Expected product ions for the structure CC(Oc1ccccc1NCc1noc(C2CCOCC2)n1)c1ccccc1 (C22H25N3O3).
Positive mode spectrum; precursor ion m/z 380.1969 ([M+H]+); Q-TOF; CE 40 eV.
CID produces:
- 30-100%: 105.071 [C8H9+] / 226.123 [C15H16NO+]
- 5-30%: 162.066 [C8H8N3O+] / 166.078 [C13H10+] / 167.079 / 204.066 / 239.119 / 251.121
